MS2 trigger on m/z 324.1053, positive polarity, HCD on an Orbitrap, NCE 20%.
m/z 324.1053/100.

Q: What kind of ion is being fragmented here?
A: [M+H]+
Q: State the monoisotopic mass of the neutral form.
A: 323.0983
Q: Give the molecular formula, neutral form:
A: C17H11F2N5
